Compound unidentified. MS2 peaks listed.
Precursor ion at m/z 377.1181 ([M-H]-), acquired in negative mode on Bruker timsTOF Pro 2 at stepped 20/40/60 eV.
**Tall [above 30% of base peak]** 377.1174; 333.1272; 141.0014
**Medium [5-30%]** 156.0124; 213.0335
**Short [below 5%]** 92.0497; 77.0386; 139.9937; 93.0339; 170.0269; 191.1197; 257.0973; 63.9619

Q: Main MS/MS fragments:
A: 333.1272 C17H21N2O3S-; 213.0335 C8H9N2O3S-; 156.0124 C6H6NO2S-; 141.0014 C6H5O2S-; 92.0497 C6H6N-
Q: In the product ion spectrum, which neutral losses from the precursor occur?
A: CO2 (carbon dioxide) to 333.1272
Q: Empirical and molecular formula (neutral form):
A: C18H22N2O5S
Q: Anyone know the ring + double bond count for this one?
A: 9
Q: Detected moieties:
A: carboxylic acid, amide, sulfonamide, benzene ring, piperidine, pyrrolidine
Q: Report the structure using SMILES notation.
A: O=C(O)c1ccc(S(=O)(=O)NCC(=O)N2C3CCC2CC2(CC2)C3)cc1
